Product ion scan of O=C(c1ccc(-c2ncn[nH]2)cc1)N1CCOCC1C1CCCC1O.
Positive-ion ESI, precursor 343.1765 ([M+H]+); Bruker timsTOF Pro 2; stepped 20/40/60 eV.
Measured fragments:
above 30% of base peak: 144.0563, 172.0514. 5-30%: 90.0341, 117.0452, 215.0931, 325.1660, 343.1763. below 5%: 86.0603, 154.1234, 257.1039.
CCS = 183.0
